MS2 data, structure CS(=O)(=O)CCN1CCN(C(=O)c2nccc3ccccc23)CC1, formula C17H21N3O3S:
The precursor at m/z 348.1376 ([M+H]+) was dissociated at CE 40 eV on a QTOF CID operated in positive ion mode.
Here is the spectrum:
Strong at m/z 128.050 [C9H6N+] / 199.087 [C12H11N2O+].
Medium at m/z 150.059 [C5H12NO2S+] / 155.061 [C10H7N2+] / 156.045 [C10H6NO+] / 195.092 [C13H11N2+] / 225.102 [C14H13N2O+] / 305.095 [C15H17N2O3S+].
CCS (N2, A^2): 173.0
